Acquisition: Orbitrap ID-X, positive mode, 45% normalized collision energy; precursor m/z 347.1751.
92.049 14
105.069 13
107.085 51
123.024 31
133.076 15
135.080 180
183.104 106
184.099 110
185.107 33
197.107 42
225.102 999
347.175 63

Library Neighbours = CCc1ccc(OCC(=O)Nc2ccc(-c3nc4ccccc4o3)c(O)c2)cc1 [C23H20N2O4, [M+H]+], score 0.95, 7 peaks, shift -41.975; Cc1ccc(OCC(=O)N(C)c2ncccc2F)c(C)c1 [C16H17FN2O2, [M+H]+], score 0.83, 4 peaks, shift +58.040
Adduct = [M+H]+
Formula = C22H22N2O2
Fragments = 225.102 C14H13N2O+; 197.107 C13H13N2+; 185.107 C12H13N2+; 184.099 C12H12N2+; 135.080 C9H11O+; 107.085 C8H11+
Smiles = Cc1ccc(OCC(=O)Nc2ccc(Cc3ccncc3)cc2)cc1C
